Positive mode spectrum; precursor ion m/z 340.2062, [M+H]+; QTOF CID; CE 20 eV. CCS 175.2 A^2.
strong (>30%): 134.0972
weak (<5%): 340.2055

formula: C17H29N3O2S
smiles: CN(C)c1ccccc1CN1CCCCC1CCNS(C)(=O)=O
